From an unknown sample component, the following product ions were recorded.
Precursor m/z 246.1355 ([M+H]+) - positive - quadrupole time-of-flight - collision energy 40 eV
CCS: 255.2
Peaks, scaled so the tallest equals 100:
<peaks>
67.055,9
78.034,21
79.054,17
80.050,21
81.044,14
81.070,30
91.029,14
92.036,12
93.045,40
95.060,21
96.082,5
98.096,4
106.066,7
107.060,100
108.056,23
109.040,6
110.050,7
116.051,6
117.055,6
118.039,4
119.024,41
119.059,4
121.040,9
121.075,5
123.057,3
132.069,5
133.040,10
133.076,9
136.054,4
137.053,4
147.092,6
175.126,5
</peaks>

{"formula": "C12H15N5O", "smiles": "O=C(NC1CCCCC1)c1ccc2nnnn2c1"}
